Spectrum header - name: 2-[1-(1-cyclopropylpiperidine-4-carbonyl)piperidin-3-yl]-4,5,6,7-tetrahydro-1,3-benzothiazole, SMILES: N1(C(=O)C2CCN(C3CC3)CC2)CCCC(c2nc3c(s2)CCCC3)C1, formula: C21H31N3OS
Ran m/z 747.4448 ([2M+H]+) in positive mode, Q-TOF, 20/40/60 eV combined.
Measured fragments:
+++ (30-100%):
374.227 [C21H32N3OS+]
++ (5-30%):
152.109
+ (0-5%):
152.106 [C9H14NO+]
Ion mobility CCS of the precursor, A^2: 280.9
